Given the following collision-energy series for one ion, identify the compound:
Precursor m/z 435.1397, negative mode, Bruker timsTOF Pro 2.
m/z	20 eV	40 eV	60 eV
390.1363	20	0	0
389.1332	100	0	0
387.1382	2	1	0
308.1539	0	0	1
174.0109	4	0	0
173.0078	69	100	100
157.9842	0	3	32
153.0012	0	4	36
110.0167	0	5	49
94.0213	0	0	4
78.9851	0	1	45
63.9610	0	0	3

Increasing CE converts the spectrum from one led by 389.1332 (C20H22FN2O3S-) to one led by 173.0078 (C7H6FO2S-).
{"adduct": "[M+HCOO]-", "formula": "C20H23FN2O3S", "smiles": "CS(=O)(=O)c1ccc(F)c(C(=O)NC2CCN(Cc3ccccc3)CC2)c1"}
